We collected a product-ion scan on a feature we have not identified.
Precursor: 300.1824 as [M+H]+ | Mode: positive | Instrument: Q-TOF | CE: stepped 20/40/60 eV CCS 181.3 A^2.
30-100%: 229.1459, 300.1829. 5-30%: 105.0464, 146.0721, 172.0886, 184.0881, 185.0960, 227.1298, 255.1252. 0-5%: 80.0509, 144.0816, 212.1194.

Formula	C16H21N5O
Groups	urea, pyridine, piperidine, pyrazole
Smiles	CCNC(=O)N1CCC(c2cc(-c3ccncc3)[nH]n2)CC1
